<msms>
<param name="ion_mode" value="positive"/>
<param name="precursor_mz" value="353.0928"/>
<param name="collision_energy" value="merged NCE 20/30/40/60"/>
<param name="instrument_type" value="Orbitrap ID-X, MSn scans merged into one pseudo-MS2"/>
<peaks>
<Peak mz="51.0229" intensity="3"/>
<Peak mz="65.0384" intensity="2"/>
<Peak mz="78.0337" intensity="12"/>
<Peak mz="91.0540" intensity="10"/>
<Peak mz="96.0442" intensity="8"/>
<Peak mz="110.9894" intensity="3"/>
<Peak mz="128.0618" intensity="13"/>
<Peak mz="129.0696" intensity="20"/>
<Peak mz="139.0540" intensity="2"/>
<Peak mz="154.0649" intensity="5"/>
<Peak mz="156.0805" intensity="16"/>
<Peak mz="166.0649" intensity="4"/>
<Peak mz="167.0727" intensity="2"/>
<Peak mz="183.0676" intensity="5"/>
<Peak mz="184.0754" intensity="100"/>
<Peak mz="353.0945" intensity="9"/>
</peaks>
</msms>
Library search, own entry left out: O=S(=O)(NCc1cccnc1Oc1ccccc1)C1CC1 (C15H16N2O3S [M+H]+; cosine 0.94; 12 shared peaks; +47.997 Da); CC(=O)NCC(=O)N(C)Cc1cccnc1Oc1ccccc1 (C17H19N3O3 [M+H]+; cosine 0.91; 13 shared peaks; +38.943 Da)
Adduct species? [M+Na]+
Molecule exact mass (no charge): 330.1038
Which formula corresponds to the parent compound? C17H18N2O3S
Annotate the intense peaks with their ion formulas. 129.0696 C10H9+, 128.0618 C10H8+
Best-matching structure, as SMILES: CCCCOc1ccc2cc(S(=O)(=O)n3cccn3)ccc2c1
